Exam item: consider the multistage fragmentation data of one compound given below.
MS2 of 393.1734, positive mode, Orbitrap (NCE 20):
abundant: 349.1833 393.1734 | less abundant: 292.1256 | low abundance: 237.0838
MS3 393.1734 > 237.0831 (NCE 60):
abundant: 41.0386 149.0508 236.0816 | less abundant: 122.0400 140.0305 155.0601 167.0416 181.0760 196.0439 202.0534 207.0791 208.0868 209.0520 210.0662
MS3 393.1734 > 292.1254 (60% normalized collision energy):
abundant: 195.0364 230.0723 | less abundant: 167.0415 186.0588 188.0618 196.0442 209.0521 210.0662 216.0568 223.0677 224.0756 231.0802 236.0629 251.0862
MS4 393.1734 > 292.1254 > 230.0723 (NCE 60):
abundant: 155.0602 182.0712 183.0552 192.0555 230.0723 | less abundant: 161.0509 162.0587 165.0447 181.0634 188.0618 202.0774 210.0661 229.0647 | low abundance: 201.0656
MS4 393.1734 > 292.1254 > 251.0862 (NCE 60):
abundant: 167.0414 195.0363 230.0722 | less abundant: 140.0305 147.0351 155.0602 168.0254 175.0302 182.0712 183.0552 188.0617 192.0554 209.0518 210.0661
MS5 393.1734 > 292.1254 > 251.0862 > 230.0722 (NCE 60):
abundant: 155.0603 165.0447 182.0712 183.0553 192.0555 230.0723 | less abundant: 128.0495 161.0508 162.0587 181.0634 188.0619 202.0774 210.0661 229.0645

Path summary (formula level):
C19H23F2N4O3+ -(C7H12N2O2)-> C12H11F2N2O+
C19H23F2N4O3+ -(C4H7NO2)-> C15H16F2N3O+ -(C3H7F)-> C12H9FN3O+
C19H23F2N4O3+ -(C4H7NO2)-> C15H16F2N3O+ -(C3H5)-> C12H11F2N3O+ -(FH2)-> C12H9FN3O+
- Precursor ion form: [M+H]+
- Write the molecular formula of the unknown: C19H22F2N4O3
- Identify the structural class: Quinolines and derivatives / Quinoline carboxylic acids
- Identify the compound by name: sparfloxacin
- Structure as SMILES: CC1CN(c2c(F)c(N)c3c(=O)c(C(=O)O)cn(C4CC4)c3c2F)CC(C)N1
